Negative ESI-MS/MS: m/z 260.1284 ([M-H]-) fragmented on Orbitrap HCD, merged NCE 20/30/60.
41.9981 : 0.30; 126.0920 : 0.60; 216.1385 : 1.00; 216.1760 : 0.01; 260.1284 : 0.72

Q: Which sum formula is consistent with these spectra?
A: C15H19NO3
Q: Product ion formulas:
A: 216.1385 C14H18NO-; 126.0920 C7H12NO-; 41.9981 CNO-
Q: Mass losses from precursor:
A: CO2 (carbon dioxide) to 216.1385
Q: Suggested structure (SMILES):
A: O=C(CCC1CCC1)NCc1ccc(C(=O)O)cc1
